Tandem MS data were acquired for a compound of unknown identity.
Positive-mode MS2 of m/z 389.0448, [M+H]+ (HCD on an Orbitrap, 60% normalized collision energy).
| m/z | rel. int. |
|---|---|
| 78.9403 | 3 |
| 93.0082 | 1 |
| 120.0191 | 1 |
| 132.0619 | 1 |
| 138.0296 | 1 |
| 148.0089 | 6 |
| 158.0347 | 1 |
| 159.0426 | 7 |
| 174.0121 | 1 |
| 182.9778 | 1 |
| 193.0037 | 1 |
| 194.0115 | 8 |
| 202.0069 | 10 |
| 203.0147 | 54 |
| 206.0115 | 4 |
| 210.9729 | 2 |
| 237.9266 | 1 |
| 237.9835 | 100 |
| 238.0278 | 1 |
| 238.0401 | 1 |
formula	C15H12ClF3N4OS
smiles	O=C(Nc1cnc(-c2ccc(Cl)s2)nc1)N1CC2CC2(C(F)(F)F)C1
